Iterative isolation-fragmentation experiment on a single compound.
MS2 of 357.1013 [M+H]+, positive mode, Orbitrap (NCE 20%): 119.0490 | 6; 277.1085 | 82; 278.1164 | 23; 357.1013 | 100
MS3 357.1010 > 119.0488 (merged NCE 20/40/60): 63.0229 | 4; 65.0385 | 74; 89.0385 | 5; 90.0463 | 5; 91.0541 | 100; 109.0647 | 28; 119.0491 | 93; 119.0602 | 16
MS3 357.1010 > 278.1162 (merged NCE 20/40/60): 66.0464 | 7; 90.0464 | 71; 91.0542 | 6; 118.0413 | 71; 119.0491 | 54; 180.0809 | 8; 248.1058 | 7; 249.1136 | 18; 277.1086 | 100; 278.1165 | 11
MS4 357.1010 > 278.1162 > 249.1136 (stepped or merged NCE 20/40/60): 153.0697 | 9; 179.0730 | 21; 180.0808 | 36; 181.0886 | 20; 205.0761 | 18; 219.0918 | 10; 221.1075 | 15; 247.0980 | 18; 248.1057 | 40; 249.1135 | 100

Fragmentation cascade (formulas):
C17H17N4O3S+ -(C9H10N4O2S)-> C8H7O+
C17H17N4O3S+ -(CH3O2S)-> C16H14N4O+ -(CHO)-> C15H13N4+
Neutral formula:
C17H16N4O3S
What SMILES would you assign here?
CS(=O)(=O)Cc1ccc(C(=O)Nc2cccc(-c3ncn[nH]3)c2)cc1
